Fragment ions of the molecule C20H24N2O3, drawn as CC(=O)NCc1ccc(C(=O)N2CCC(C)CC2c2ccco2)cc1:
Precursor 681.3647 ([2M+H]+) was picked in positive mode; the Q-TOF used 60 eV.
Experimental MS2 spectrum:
81.034 3 C5H5O+
134.061 3 C8H8NO+
149.097 10 C10H13O+
176.071 100 C10H10NO2+
193.097 6 C10H13N2O2+
273.160 2 C16H21N2O2+
Ion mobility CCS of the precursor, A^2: 261.9
